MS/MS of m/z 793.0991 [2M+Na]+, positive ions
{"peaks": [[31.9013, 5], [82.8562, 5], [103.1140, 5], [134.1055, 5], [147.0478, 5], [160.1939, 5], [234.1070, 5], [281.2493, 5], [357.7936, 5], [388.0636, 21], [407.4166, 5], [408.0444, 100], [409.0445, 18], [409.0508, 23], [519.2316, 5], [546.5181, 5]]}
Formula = C17H16BrN5O
Smiles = C1(c2cccc(Br)c2)CCN(C(=O)c2nc3ncc(C)cn3n2)C1
Instrument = Bruker timsTOF Pro 2
Collision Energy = stepped 20/40/60 eV
Ccs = 269.4
